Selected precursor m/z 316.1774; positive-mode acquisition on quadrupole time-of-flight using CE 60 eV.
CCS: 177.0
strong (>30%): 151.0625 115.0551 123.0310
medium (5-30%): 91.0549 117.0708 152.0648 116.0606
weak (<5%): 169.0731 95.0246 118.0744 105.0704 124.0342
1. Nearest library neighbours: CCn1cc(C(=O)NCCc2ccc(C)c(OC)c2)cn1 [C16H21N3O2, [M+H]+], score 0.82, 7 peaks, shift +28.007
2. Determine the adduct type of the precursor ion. [M+H]+
3. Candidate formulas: C16H21N5O2 (+1.9 ppm), C12H27ClFN3O3 (-7.5 ppm), C9H26N5O5P (+9.4 ppm), C14H20F3N5 (+9.7 ppm); 24 CHNOPSFCl formulas within 10 ppm
4. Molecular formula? C16H21N5O2
5. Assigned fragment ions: 151.0625 C6H7N4O+, 123.0310 C4H3N4O+, 117.0708 C9H9+, 115.0551 C9H7+
6. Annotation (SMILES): COCC(C)(NC(=O)c1nc2n(n1)CCCN2)c1ccccc1
